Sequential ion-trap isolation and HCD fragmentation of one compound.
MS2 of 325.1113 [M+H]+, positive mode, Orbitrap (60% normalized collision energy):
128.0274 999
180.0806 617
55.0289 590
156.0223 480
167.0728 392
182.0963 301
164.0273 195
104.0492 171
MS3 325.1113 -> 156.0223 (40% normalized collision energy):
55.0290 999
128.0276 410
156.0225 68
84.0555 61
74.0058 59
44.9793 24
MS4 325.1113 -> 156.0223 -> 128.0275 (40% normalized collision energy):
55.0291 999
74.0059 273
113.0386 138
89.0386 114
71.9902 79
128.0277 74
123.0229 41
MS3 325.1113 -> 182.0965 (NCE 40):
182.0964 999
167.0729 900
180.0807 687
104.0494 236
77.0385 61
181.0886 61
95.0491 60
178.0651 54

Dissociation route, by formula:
C17H17N4OS+ -(C12H11N)-> C5H6N3OS+ -(CO)-> C4H6N3S+
C17H17N4OS+ -(C4H5N3OS)-> C13H12N+
Assigned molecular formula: C17H16N4OS
Connectivity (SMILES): Cn1cnnc1SCC(=O)N(c1ccccc1)c1ccccc1
